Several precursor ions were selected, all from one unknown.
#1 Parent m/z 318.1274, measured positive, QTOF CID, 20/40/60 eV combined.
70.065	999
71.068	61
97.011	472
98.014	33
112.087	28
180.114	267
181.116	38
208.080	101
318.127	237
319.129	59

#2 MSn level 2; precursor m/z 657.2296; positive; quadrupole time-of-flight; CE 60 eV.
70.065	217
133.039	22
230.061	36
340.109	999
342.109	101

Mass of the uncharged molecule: 317.1201 from 318.1274 as [M+H]+; 317.1202 from 657.2296 as [2M+Na]+.
FORMULA	C16H19N3O2S
FRAGMENTS	from the [2M+Na]+ precursor, 340.109 C16H19N3NaO2S+, 230.061 C11H13NNaOS+, 70.065 C4H8N+
SMILES	O=C(CCc1cccs1)N1CCCC1c1noc(C2CC2)n1
